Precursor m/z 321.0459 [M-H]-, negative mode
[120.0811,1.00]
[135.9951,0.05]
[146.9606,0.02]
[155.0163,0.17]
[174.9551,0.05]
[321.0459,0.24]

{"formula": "C15H15ClN2O2S", "fragments": "155.0163 C7H7O2S-; 135.9951 C7H3ClN-; 120.0811 C8H10N-", "smiles": "CN=C(NS(=O)(=O)c1ccc(C)cc1)c1ccc(Cl)cc1", "instrument": "Orbitrap ID-X", "collision_energy": "30% (normalized)"}
